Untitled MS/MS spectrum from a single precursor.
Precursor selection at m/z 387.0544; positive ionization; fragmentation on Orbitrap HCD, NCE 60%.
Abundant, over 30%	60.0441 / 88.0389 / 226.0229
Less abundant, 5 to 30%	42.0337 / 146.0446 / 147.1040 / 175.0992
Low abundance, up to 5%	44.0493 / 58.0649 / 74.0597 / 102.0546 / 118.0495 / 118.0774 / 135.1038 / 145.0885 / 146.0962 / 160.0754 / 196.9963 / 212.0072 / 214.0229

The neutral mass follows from [M+H]+ as 387.0544 - 1.0073 = 386.0471 Da.
Allowing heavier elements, C15H19BrN2O5 fits at -1.6 ppm (RDBE 7).
MS2 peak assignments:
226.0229 C10H13BrN+, loss of C5H7NO5
175.0992 C11H13NO+, loss of C4H7BrNO4
147.1040 C10H13N+, loss of C5H7BrNO5
146.0446 C5H8NO4+, loss of C10H12BrNO
88.0389 C3H6NO2+, loss of C12H14BrNO3
60.0441 C2H6NO+, loss of C13H14BrNO4
42.0337 C2H4N+, loss of C13H16BrNO5
Proposed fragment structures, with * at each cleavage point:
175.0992 *CC(=O)Nc1c(C)cc(C)c(*)c1C
146.0446 *CN(CC(=O)O)CC(=O)O
60.0441 *CC(=O)N*
Compound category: Amino acids, peptides, and analogues
The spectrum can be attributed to Mebrofenin, C15H19BrN2O5, Cc1cc(C)c(NC(=O)CN(CC(=O)O)CC(=O)O)c(C)c1Br.
